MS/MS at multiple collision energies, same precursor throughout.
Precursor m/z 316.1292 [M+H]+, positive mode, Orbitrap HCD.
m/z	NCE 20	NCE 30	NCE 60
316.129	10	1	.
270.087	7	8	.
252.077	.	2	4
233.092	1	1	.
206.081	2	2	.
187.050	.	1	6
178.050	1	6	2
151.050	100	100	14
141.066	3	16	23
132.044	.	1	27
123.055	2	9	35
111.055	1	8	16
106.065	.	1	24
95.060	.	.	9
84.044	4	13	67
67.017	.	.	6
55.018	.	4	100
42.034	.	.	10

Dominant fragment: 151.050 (C7H7N2O2+) at low energy, 55.018 (C3H3O+) at high energy.
What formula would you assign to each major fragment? 151.050 C7H7N2O2+; 132.044 C8H6NO+; 123.055 C6H7N2O+; 111.055 C5H7N2O+; 106.065 C7H8N+; 55.018 C3H3O+; 42.034 C2H4N+. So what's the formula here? C16H17N3O4. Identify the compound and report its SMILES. CCOC(=O)c1ccccc1NC(=O)Cn1cnc(C)cc1=O.
